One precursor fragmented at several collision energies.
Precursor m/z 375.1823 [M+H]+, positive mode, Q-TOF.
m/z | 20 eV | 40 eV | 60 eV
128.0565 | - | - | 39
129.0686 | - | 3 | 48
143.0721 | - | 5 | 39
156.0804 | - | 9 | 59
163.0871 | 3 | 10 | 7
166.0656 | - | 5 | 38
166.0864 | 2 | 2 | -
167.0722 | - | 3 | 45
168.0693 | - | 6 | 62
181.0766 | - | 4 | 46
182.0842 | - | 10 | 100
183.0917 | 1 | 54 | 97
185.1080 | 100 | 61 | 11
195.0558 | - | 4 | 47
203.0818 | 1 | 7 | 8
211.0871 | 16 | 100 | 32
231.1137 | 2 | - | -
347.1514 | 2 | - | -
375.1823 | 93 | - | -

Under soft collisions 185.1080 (C12H13N2+) leads; under hard collisions 182.0842 (C12H10N2+) leads.
FORMULA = C22H22N4O2
NAME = 5-cyclopropyl-N-(4-methyl-3,4-dihydro-2H-1,4-benzoxazin-6-yl)-1-phenyl-1H-pyrazole-4-carboxamide
SMILES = CN1CCOc2ccc(NC(=O)c3cnn(-c4ccccc4)c3C3CC3)cc21
